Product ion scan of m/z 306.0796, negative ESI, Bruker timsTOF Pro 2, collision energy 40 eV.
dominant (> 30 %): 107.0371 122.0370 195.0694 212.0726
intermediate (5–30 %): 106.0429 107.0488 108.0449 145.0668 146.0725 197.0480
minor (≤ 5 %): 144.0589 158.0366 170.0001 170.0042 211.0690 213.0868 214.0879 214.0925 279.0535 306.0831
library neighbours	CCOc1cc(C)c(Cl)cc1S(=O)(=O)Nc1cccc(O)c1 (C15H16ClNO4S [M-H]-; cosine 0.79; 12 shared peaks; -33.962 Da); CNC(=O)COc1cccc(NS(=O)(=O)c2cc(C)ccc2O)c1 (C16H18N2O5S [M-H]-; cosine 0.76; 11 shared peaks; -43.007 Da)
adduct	[M-H]-
candidate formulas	C15H17NO4S (-3.1 ppm), C9H16F3NO7 (-3.3 ppm), C12H18FNO5S (-6.8 ppm); 47 CHNOPSFCl formulas within 10 ppm
formula	C15H17NO4S
precursor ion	C15H16NO4S-
name	2-ethoxy-N-(3-hydroxyphenyl)-5-methylbenzene-1-sulfonamide
smiles	O(CC)c1ccc(C)cc1S(=O)(=O)Nc1cccc(O)c1
